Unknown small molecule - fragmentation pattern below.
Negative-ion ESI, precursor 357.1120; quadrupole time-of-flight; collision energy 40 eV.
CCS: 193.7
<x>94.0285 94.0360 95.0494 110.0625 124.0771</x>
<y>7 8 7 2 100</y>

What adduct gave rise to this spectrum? [M-H]-. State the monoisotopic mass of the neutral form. 358.1197. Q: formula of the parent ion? C18H18ClN4O2-. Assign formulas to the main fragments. 124.0771 C7H10NO-, 95.0494 C6H7O-. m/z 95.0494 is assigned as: C6H7O-. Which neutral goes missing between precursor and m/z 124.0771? C11H8ClN3O. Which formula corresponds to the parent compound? C18H19ClN4O2. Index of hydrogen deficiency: 11. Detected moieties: urea; benzene ring; furan; pyrazole; aryl chloride. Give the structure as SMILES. Cc1cn(-c2ccccc2Cl)nc1NC(=O)N(C)C(C)c1ccco1.
